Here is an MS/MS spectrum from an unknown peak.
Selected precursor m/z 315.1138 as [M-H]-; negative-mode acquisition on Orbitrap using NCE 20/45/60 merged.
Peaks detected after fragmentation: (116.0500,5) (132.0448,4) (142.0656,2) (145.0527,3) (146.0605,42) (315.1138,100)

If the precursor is [M-H]-, then M = 315.1138 + 1.0073 = 316.1211 Da.
Considering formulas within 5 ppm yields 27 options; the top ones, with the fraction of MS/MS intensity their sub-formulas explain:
C20H16N2O2 -0.3 ppm, 100%
C10H14F2N8O2 +0.9 ppm, 100%
C12H20N4O4S +1.7 ppm, 100%
C15H16F4N2O +3.8 ppm, 100%
Tie-break: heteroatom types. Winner C20H16N2O2 (-0.3 ppm, RDBE 14); runner-up C10H14F2N8O2 needs more element kinds.
Explaining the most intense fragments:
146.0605 C9H8NO-, loss of C11H7NO
145.0527 C9H7NO-, loss of C11H8NO
132.0448 C8H6NO-, loss of C12H9NO
116.0500 C8H6N-, loss of C12H9NO2
Taken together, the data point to 2-(5-methyl-1,2-benzisoxazol-3-yl)-N-(2-naphthyl)acetamide (C20H16N2O2; Cc1ccc2onc(CC(=O)Nc3ccc4ccccc4c3)c2c1).
